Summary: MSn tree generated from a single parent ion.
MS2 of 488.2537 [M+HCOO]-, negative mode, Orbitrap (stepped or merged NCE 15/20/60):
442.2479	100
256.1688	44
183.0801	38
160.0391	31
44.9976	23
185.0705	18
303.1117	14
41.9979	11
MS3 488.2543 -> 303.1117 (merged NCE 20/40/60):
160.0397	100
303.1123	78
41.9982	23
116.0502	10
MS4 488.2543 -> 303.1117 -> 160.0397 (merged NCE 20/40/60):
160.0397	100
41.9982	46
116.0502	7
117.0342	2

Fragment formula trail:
C29H34N3O4- -(C10H19NO2)-> C19H15N2O2- -(C10H9N)-> C9H6NO2-
State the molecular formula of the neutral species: C28H33N3O2. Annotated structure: CCCCN1C(=O)c2ccccc2C(C(=O)NCCc2c[nH]c3ccccc23)C12CCCC2. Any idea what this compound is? EiM08-30567.
